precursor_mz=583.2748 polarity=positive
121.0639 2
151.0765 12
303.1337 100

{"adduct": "[2M+Na]+", "neutral_mass": "280.1423", "formula": "C14H20N2O4", "rdbe": "6", "smiles": "COc1ccc(CNC(=O)N2CCOCC2)c(OC)c1", "name": "N-[(2,4-dimethoxyphenyl)methyl]morpholine-4-carboxamide", "instrument": "Bruker timsTOF Pro 2", "collision_energy": "60 eV", "ccs": "233.7"}
